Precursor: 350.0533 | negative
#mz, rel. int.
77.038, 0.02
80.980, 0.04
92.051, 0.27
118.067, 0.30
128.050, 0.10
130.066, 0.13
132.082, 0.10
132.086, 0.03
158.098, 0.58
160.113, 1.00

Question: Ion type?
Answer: [M-H]-
Question: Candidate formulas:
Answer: C9H14F4N3O5P (-0.4 ppm), C16H17NO4S2 (+1.9 ppm), C10H15Cl2N7O3 (-2.2 ppm); 115 CHNOPSFCl formulas within 10 ppm
Question: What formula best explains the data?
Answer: C16H17NO4S2
Question: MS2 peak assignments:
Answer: 160.113 C11H14N-; 158.098 C11H12N-; 130.066 C9H8N-; 118.067 C8H8N-; 92.051 C6H6N-
Question: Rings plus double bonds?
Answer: 9
Question: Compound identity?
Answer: 5-[(cyclobutylmethyl)(phenyl)sulfamoyl]thiophene-3-carboxylic acid
Question: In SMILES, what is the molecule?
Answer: O=C(O)c1csc(S(=O)(=O)N(CC2CCC2)c2ccccc2)c1
Question: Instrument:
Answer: Bruker timsTOF Pro 2
Question: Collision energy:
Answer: 60 eV
Question: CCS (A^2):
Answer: 184.9
